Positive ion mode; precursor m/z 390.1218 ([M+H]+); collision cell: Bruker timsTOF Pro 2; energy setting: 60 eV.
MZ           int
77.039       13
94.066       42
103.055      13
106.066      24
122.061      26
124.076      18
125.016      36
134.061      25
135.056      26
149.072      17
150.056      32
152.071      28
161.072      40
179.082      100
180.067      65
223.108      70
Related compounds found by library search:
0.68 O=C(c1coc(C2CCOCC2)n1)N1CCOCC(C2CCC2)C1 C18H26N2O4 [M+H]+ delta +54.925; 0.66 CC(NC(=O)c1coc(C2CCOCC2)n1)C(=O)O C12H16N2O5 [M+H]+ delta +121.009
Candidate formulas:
C19H20ClN3O4 (+0.7 ppm), C12H20ClN9O2S (-1.0 ppm), C18H25Cl2NO4 (-4.0 ppm), C17H16F5N3O2 (-4.5 ppm), C11H25Cl2N7O2S (-5.7 ppm); 138 CHNOPSFCl formulas within 10 ppm
Determine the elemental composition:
C19H20ClN3O4
Main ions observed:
223.108 C11H15N2O3+, 180.067 C9H10NO3+, 179.082 C9H11N2O2+
Are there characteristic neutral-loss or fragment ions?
125.016 = chlorobenzyl
What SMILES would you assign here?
O=C1NCCN(C(=O)c2coc(C3CCOCC3)n2)C1c1ccccc1Cl
